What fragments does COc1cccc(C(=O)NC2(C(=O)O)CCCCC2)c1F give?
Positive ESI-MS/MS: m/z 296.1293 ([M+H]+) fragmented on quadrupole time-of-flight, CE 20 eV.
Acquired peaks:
# ProductMz,rel_int,annotation
98.0968,0.04,C6H12N+
153.0352,0.76,C8H6FO2+
250.1244,1.00,C14H17FNO2+
296.1304,0.02,C15H19FNO4+
Collision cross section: 164.0
